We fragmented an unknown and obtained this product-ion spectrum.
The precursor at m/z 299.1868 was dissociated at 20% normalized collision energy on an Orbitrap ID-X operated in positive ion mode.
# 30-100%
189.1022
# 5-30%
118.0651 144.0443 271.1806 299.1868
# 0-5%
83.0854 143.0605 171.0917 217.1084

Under [M+H]+, neutral M equals 299.1868 - 1.0073 = 298.1795 Da.
Neutral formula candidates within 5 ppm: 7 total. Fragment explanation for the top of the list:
C9H24ClFN8 -0.4 ppm, 12%
C17H22N4O +0.5 ppm, 100%
C17H30S2 +2.1 ppm, 3%
C9H26N6O3S +2.7 ppm, 11%
C14H23FN4O2 -3.3 ppm, 6%
C17H22N4O is favoured by the fragmentation data (+0.5 ppm; RDBE 9).
Going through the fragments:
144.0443 C9H6NO+, loss of C8H17N3
118.0651 C8H8N+, loss of C9H15N3O
These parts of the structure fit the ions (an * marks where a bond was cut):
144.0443 *c1ccc(C(=O)N(*)CC)cc1
We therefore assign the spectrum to CCN(C(=O)c1ccc(-n2ccnn2)cc1)C1CCCCC1, a compound of formula C17H22N4O.
